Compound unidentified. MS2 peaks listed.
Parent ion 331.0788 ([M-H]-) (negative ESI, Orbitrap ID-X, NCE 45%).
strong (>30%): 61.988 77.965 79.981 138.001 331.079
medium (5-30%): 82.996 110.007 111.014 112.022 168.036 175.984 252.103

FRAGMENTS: 175.984 C5H6NO2S2-; 79.981 H2NO2S-; 77.965 NO2S-
FORMULA: C13H20N2O4S2
RDBE: 5
GROUPS: amide; sulfonamide; thiophene
SMILES: Cc1cc(S(N)(=O)=O)sc1C(=O)N(C)CC1CCCOC1
